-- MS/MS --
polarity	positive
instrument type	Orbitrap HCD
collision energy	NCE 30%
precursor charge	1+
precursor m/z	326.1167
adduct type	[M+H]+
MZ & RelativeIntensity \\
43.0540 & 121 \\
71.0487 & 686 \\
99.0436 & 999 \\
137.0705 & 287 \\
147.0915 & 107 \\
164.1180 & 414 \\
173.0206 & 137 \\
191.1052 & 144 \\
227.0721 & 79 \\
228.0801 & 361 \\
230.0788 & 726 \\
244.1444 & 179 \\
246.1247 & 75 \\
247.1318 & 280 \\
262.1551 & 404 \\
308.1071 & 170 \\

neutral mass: 325.1096
formula: C14H19N3O4S
smiles: Cc1cc2c(cc1NC(=O)C1CCOC1)N(C)S(=O)(=O)N2C
